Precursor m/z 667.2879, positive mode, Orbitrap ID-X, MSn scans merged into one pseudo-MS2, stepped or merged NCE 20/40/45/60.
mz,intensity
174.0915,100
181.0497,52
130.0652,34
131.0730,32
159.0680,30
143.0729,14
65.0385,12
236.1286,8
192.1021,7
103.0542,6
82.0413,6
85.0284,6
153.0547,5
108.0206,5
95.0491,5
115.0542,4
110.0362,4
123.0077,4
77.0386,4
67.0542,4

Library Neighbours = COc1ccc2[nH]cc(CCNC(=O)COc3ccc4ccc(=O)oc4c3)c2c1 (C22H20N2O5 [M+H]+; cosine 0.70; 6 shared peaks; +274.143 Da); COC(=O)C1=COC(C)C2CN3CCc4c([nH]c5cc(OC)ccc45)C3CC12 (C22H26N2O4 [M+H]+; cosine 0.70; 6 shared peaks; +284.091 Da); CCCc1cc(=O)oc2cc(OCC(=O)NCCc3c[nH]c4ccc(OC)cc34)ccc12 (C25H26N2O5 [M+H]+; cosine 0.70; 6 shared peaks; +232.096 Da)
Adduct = [M+H]+
Formula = C35H42N2O11
Precursor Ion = C35H43N2O11+
Fragments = 181.0497 C9H9O4+; 174.0915 C11H12NO+; 130.0652 C9H8N+
Diagnostic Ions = 130.0652 = indolylmethyl (quinolinium)
Name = syrosingopine
Smiles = CCOC(=O)Oc1c(OC)cc(C(=O)OC2CC3CN4CCc5c([nH]c6cc(OC)ccc56)C4CC3C(C(=O)OC)C2OC)cc1OC
